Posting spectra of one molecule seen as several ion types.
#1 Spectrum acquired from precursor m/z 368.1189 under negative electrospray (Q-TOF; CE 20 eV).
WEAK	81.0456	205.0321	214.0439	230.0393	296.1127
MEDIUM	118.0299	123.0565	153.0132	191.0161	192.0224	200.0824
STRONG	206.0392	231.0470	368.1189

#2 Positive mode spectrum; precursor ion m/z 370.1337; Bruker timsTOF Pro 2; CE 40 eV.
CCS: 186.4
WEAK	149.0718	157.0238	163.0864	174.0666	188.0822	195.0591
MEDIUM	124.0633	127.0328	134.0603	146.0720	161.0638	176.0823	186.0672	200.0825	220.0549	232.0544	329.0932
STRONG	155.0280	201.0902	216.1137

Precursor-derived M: 369.1262 from 368.1189 as [M-H]-; 369.1264 from 370.1337 as [M+H]+.
Q: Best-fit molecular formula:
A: C18H19N5O2S
Q: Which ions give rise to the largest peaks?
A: from the [M-H]- precursor, 206.0392 C9H8N3OS-; 200.0824 C11H10N3O-; 153.0132 C6H5N2OS-; 123.0565 C6H7N2O-
Q: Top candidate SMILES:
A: C=CCn1c(SCc2nc(C)cc(O)n2)nnc1-c1ccccc1OC
